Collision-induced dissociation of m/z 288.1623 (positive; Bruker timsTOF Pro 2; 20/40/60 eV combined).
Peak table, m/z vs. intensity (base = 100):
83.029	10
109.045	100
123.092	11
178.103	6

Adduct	[M+H]+
Precursor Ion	C15H19FN5+
Fragments	178.103 C11H13FN+, 109.045 C7H6F+
Diagnostic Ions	109.045 = fluorobenzyl
Formula	C15H18FN5
Smiles	Fc1ccc(CN(Cc2nnnn2C2CC2)C2CC2)cc1
Name	N-[(1-cyclopropyl-1H-1,2,3,4-tetrazol-5-yl)methyl]-N-[(4-fluorophenyl)methyl]cyclopropanamine
